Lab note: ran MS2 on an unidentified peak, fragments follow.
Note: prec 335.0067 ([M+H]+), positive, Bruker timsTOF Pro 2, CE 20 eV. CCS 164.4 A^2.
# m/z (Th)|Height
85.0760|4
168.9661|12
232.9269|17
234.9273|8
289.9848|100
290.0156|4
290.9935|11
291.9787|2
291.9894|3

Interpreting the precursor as [M+H]+ gives M = 335.0067 - 1.0073, i.e. 333.9994 Da.
The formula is C11H15BrN2O3S (+2.2 ppm, RDBE 5).
Identify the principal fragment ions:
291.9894 C9H13BrN2O2S+, loss of C2H3O
290.9935 C10H14BrNO2S+, loss of CH2NO
289.9848 C10H13BrNO2S+, loss of formamide (or NH3 + CO) (CH3NO)
232.9269 C7H6BrO2S+, loss of C4H10N2O
168.9661 C7H6Br+, loss of C4H10N2O3S
85.0760 C4H9N2+, loss of C7H7BrO3S
Pieces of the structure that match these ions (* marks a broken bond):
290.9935 *CN(CC)S(=O)(=O)c1cc(C)cc(Br)c1
289.9848 *CN(CC)S(=O)(=O)c1cc(C)cc(Br)c1
232.9269 *S(=O)(=O)c1cc(C)cc(Br)c1
168.9661 *c1cc(C)cc(Br)c1
Structure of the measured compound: 2-(N-ethyl-3-bromo-5-methylbenzenesulfonamido)acetamide, C11H15BrN2O3S, CCN(CC(N)=O)S(=O)(=O)c1cc(C)cc(Br)c1.
